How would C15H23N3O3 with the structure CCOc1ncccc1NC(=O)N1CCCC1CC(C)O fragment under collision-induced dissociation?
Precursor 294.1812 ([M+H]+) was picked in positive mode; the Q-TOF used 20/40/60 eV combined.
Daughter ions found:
# dominant (above 30% of base peak)
137.036 130.124 114.056 165.067 139.087
# intermediate (5-30%)
70.066 111.056 112.113 138.092 119.025 276.171 294.182
Ion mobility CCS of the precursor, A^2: 168.6
